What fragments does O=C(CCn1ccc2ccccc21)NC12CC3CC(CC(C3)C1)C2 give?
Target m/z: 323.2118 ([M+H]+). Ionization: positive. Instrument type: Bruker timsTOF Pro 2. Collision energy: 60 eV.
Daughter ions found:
135.117, 100 / 93.070, 54 / 107.086, 35 / 79.055, 33 / 77.039, 22 / 91.055, 17 / 81.070, 12 / 105.070, 4
Collision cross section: 185.2
